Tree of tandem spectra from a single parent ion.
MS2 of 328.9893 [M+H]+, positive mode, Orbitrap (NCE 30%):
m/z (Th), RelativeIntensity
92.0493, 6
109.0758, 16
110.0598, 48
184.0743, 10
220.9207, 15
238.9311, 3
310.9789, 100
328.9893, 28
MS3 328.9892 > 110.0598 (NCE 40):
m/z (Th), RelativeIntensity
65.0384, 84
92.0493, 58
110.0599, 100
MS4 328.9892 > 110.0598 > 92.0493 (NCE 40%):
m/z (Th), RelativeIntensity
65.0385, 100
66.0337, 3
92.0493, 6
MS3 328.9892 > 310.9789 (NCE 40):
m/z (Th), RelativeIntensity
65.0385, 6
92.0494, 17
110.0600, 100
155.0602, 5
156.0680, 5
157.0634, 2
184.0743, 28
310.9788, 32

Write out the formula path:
C10H10IN4O+ -(H2O)-> C10H8IN4+
- Which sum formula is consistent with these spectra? C10H9IN4O
- Best-matching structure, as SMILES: n1ccccc1CNC(=O)c1[nH]ncc1I
- Which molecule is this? 4-iodo-N-(2-pyridinylmethyl)-1H-pyrazole-3-carboxamide
